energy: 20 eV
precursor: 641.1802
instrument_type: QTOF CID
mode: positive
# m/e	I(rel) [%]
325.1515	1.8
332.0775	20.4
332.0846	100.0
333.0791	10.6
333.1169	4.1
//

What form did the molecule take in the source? [2M+Na]+
What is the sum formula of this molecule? C14H16FN3O2S
